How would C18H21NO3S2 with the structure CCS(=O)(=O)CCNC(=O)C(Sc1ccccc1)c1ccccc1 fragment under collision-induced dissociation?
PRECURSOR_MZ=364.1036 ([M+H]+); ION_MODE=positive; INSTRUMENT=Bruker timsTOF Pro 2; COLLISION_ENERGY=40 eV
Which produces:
ProductMz | 254.086 | 226.090 | 199.058 | 198.054 | 197.043 | 184.035 | 166.079 | 165.071 | 161.084 | 138.059 | 133.054 | 132.082 | 121.033 | 107.050 | 105.071 | 104.051
norm. int. | 4 | 100 | 75 | 7 | 19 | 4 | 11 | 5 | 2 | 7 | 5 | 51 | 4 | 11 | 7 | 15
ion | C12H16NO3S+ | C11H16NO2S+ | C13H11S+ | - | C13H9S+ | - | - | - | C10H11NO+ | C4H12NO2S+ | C8H7NO+ | C9H10N+ | C4H9O2S+ | - | - | C7H6N+
